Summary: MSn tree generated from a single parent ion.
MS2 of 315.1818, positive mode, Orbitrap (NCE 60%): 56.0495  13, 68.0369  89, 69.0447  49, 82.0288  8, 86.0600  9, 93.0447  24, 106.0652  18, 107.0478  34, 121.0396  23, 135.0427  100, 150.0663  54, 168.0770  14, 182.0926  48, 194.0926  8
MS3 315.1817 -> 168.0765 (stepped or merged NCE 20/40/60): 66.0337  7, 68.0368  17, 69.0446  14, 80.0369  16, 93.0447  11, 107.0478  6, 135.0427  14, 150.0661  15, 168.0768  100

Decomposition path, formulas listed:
C17H23N4O2+ -(C10H13N)-> C7H10N3O2+
adduct	[M+H]+
formula	C17H22N4O2
smiles	COCc1nc(OC)cc(N2CC(C)(C)C2c2cccnc2)n1
